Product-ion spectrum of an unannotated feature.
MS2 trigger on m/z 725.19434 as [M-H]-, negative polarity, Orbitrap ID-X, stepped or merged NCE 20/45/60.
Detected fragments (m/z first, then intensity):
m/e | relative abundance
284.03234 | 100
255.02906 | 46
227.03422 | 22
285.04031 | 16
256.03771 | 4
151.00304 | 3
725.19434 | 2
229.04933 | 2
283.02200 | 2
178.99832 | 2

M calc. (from [M-H]-): 725.19434 + 1.0073 = 726.2016 Da
814 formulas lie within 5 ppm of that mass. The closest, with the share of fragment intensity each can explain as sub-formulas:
C40H39ClF4O2S2 0.0 ppm, 100%
C35H36F5O9P -0.1 ppm, 100%
C32H38O19 +1.2 ppm, 99%
Parsimony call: C32H38O19 (+1.2 ppm, RDBE 14) beats C35H36F5O9P, which covers the fragments equally but needs more heteroatom kinds.
Fragment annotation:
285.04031 C15H9O6-, loss of C17H28O13
284.03234 C15H8O6-, loss of C17H29O13
256.03771 C14H8O5-, loss of C18H29O14
255.02906 C14H7O5-, loss of C18H30O14
Hit: Camelliaside B, C32H38O19, CC1OC(OCC2OC(Oc3c(-c4ccc(O)cc4)oc4cc(O)cc(O)c4c3=O)C(OC3OCC(O)C(O)C3O)C(O)C2O)C(O)C(O)C1O
Predicted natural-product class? Shikimates and Phenylpropanoids / Flavonoids / Flavonols
Natural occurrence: Vicia faba, Phaseolus vulgaris and 1 more
